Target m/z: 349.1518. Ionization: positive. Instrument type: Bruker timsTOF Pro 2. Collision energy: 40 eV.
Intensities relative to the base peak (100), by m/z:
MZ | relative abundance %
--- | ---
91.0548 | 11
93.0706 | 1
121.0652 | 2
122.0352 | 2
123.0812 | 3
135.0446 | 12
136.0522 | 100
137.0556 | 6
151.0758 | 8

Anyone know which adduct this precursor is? [M+H]+. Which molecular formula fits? C16H20N4O5. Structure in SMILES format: COC(=O)Cn1ccc(NC(=O)NCc2cccc(OC)c2OC)n1.
